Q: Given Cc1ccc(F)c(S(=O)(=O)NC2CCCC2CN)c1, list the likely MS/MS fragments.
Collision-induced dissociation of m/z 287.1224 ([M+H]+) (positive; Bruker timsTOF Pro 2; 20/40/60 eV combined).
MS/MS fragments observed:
(77.039;2);
(79.055;7);
(81.070;23);
(83.030;11);
(98.097;18);
(109.045;35);
(137.051;5);
(173.008;25);
(190.034;13);
(202.034;19);
(270.096;26);
(287.123;100)
CCS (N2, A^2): 165.8
